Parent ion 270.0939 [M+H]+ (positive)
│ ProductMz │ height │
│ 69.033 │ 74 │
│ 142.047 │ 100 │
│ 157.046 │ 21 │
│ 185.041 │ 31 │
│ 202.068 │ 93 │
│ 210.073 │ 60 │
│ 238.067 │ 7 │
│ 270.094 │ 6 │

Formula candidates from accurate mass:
C13H13F2NO3 (+1.0 ppm), C6H13F2N7OS (-1.5 ppm), C7H16ClN5O4 (-9.1 ppm), C19H11NO (+9.5 ppm); 23 CHNOPSFCl formulas within 10 ppm
Top-ranked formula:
C13H13F2NO3
Peak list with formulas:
238.067 C12H10F2NO2+; 210.073 C11H10F2NO+; 202.068 C9H10F2NO2+; 185.041 C9H7F2O2+; 157.046 C8H7F2O+; 142.047 C7H6F2N+; 69.033 C4H5O+
Characteristic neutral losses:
CH4O (methanol) to 238.067
Q: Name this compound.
methyl 2-(cyclopropylformamido)-2-(2,5-difluorophenyl)acetate
Give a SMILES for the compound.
COC(=O)C(NC(=O)C1CC1)c1cc(F)ccc1F
MS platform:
Bruker timsTOF Pro 2
Energy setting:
20 eV
Collision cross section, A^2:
154.9
